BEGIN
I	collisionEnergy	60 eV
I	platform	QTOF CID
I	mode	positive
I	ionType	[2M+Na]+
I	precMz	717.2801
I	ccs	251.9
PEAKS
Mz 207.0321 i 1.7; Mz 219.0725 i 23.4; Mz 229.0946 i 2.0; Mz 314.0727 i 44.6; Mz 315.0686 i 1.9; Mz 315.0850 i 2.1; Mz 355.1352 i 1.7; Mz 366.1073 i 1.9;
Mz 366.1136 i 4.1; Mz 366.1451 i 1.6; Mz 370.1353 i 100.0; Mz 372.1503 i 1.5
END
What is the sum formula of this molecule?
C15H20F3N3O3
Give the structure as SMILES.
CCC(C)c1cc(C(=O)N(C)C2CCN(CC(F)(F)F)C2=O)on1
